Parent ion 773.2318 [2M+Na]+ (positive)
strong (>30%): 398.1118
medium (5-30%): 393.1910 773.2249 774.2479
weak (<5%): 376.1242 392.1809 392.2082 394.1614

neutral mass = 375.1195
formula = C19H16F3N3O2
instrument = Bruker timsTOF Pro 2
collision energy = 20 eV
ccs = 261.3
